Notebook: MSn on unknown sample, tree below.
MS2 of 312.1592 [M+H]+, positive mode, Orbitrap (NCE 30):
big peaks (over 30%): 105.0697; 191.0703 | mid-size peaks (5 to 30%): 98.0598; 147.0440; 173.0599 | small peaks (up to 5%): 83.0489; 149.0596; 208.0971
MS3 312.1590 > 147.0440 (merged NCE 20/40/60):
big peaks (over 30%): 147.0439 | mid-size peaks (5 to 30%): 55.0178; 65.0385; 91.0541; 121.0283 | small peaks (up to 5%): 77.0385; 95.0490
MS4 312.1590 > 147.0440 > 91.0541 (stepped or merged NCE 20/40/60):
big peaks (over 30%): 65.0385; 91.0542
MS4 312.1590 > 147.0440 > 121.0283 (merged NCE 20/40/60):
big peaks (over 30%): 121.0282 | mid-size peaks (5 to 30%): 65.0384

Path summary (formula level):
C19H22NO3+ -(C10H15NO)-> C9H7O2+ -(C2O2)-> C7H7+
C19H22NO3+ -(C10H15NO)-> C9H7O2+ -(C2H2)-> C7H5O2+
Best-fit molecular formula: C19H21NO3
Structural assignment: CC(NC(=O)CCC1COc2ccccc2O1)c1ccccc1
Name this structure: 3-(2,3-dihydro-1,4-benzodioxin-2-yl)-N-(1-phenylethyl)propanamide
